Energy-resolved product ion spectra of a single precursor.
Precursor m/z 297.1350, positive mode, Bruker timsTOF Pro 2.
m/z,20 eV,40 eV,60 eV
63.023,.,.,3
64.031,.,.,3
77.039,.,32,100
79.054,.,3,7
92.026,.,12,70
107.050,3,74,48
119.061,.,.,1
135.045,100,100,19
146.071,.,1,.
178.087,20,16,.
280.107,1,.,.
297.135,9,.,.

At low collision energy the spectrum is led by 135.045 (C8H7O2+); at high energy, 77.039 (C6H5+) takes over.
{"adduct": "[M+H]+", "fragments": "178.087 C10H12NO2+; 135.045 C8H7O2+; 107.050 C7H7O+; 77.039 C6H5+", "formula": "C16H16N4O2", "smiles": "COc1cccc(C(=O)NCCNc2ccc(C#N)nc2)c1"}
